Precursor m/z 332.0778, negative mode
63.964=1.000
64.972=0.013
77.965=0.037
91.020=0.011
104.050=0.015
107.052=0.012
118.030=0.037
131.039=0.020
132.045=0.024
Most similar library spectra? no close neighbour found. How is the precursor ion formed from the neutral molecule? [M-H]-. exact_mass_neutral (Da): 333.0846. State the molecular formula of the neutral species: C14H17F2NO4S. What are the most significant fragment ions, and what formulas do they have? 118.030 C7H4NO-; 77.965 NO2S-; 63.964 O2S-. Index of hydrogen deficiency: 6. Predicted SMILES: O=S(=O)(CC(F)(F)CC1CC1)NCc1ccc2c(c1)OCO2. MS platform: Bruker timsTOF Pro 2. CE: 60 eV. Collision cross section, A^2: 175.1.
